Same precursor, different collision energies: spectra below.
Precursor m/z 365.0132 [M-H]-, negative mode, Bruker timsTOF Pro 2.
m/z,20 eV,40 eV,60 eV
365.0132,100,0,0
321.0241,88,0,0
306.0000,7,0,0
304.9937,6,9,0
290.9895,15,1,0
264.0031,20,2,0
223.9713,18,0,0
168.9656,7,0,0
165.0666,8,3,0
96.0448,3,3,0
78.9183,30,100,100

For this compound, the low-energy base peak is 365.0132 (C15H14BrN2O4-) and the high-energy base peak is 78.9183 (Br-).
Which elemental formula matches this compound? C15H15BrN2O4. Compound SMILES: Cc1noc(C)c1C(=O)N(CC(=O)O)Cc1cccc(Br)c1.
